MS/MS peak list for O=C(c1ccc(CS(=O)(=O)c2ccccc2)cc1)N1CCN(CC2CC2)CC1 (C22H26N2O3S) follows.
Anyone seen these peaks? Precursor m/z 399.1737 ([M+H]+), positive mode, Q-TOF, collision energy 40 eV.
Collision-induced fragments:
90.047 | 12 (C7H6+)
118.042 | 100 (C8H6O+)
133.029 | 20
161.084 | 5 (C10H11NO+)
215.131 | 4 (C14H17NO+)
258.173 | 4 (C16H22N2O+)
259.043 | 61 (C14H11O3S+)
261.041 | 4
Ion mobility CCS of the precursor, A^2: 208.7
